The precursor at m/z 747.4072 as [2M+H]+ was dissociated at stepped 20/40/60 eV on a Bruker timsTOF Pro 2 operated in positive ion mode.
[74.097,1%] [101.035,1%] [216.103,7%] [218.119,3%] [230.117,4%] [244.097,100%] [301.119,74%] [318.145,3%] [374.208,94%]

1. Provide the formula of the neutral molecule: C20H27N3O4
2. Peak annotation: 374.208 C20H28N3O4+, 244.097 C14H14NO3+, 216.103 C13H14NO2+
3. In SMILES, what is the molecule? CCOc1cc2c(c3[nH]c(C(=O)NCC(=O)NC(C)(C)C)cc13)OC(C)C2
